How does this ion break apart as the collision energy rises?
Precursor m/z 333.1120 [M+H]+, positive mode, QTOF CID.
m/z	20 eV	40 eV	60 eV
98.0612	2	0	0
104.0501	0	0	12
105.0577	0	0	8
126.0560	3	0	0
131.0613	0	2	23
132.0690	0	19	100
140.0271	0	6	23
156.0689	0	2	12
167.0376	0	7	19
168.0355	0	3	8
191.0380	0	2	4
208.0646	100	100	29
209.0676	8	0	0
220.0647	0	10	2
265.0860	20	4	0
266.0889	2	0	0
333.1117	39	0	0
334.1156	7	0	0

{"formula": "C16H17ClN4O2", "smiles": "Cc1cc(NC(=O)CNC(=O)C2CC2)n(-c2cccc(Cl)c2)n1"}
